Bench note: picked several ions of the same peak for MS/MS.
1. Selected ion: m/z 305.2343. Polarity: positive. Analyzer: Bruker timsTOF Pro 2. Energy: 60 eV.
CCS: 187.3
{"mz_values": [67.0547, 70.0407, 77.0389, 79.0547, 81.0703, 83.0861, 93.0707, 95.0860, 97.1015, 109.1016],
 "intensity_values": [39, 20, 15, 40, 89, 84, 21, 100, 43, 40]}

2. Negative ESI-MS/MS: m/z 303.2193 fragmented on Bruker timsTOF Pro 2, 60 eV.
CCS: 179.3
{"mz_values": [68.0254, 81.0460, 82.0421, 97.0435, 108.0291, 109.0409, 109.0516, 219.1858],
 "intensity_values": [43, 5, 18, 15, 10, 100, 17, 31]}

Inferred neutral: 304.2270 from 305.2343 as [M+H]+, 304.2266 from 303.2193 as [M-H]-
Chemical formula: C17H28N4O
Product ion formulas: from the [M+H]+ precursor, 109.1016 C8H13+, 97.1015 C7H13+, 95.0860 C7H11+, 83.0861 C6H11+, 81.0703 C6H9+
Structure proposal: O=C(Cn1ccnn1)NCC1(C2CCCCC2)CCCCC1
Annotated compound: N-({[1,1'-bi(cyclohexane)]-1-yl}methyl)-2-(1H-1,2,3-triazol-1-yl)acetamide
